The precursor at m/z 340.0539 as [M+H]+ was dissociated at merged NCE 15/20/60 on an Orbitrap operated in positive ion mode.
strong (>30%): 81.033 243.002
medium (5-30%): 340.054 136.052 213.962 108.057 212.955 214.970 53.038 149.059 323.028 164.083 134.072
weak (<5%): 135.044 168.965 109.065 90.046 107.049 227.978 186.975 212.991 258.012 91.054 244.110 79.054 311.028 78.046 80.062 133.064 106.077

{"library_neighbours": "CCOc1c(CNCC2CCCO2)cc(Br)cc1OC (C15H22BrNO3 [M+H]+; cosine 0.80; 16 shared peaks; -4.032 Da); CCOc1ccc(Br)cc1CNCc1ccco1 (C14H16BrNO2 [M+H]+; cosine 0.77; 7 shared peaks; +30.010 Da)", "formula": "C15H18BrNO3", "fragments": "243.002 C10H12BrO2+, 214.970 C8H8BrO2+, 213.962 C8H7BrO2+, 212.955 C8H6BrO2+, 81.033 C5H5O+", "smiles": "CCOc1c(CNCc2ccco2)cc(Br)cc1OC", "name": "N-(5-bromo-2-ethoxy-3-methoxybenzyl)-N-(2-furylmethyl)amine"}
